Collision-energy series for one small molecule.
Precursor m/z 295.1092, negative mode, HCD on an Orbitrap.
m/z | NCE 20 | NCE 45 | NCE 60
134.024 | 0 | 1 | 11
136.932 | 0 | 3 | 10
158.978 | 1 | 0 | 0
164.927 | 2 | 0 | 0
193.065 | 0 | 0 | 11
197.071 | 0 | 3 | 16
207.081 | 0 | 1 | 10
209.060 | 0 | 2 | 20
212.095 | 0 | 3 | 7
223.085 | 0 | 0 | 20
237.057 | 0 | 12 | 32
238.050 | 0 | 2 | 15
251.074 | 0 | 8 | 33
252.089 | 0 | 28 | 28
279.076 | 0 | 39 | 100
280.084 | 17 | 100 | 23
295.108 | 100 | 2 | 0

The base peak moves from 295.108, C17H15N2O3-, at the lowest energy to 279.076, C16H11N2O3-, at the highest.
1. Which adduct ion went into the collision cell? [M-H]-
2. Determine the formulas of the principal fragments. 280.084 C16H12N2O3-, 279.076 C16H11N2O3-, 252.089 C15H12N2O2-
3. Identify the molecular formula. C17H16N2O3
4. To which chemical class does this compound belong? Organoheterocyclic compounds > Azoles > Pyrazoles
5. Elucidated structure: COc1ccc(-c2c(-c3ccc(O)cc3O)n[nH]c2C)cc1
